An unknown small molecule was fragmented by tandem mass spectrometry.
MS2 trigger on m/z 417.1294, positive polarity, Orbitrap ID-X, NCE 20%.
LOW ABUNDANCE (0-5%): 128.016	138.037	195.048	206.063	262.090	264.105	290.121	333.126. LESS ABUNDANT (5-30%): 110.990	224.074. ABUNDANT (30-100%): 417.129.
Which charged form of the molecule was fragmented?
[M+H]+
Neutral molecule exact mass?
416.1228
Label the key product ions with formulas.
224.074 C11H14NO2S+, 138.037 C7H8NS+, 128.016 C5H6NOS+, 110.990 C5H3OS+
Molecular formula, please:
C21H24N2O3S2
Top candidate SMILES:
C12CC(CN1S(=O)(=O)c1ccc3c(c1)CCCC3)C(NC(=O)c1cccs1)C2
